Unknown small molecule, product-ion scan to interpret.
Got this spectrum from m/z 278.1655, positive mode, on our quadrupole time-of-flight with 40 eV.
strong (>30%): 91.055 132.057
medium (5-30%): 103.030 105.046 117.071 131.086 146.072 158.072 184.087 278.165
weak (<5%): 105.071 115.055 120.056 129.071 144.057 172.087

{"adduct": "[M+H]+", "formula": "C18H19N3", "smiles": "N#Cc1ccc(N2CCC(Cc3ccccc3)CC2)nc1"}
